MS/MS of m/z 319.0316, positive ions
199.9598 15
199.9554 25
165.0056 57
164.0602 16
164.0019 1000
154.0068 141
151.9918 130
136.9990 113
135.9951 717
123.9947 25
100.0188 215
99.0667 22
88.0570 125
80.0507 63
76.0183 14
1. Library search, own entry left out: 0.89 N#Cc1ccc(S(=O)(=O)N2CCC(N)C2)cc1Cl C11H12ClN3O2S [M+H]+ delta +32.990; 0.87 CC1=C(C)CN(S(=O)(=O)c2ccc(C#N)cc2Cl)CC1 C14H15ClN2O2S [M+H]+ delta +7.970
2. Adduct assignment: [M+H]+
3. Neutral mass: 318.0241
4. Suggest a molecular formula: C12H12ClFN2O3S
5. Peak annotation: 135.9951 C7H3ClN+; 88.0570 C4H7FN+
6. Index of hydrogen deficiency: 7
7. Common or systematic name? 3-chloro-4-{[(2S,4S)-4-fluoro-2-(hydroxymethyl)pyrrolidin-1-yl]sulfonyl}benzonitrile
8. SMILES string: N#Cc1ccc(S(=O)(=O)N2CC(F)CC2CO)c(Cl)c1
9. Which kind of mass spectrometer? Bruker timsTOF Pro 2
10. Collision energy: 40 eV
11. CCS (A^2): 162.7
